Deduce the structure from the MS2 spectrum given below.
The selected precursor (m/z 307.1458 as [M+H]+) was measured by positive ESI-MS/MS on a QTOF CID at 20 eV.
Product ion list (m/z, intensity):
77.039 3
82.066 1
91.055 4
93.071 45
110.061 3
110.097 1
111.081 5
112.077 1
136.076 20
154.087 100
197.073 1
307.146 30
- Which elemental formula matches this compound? C16H19FN2O3
- Give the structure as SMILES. Cc1cccc(NC(=O)C(=O)N2C3CCC2CC(O)C3)c1F
- Library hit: N-(2-fluoro-3-methylphenyl)-2-{3-hydroxy-8-azabicyclo[3.2.1]octan-8-yl}-2-oxoacetamide
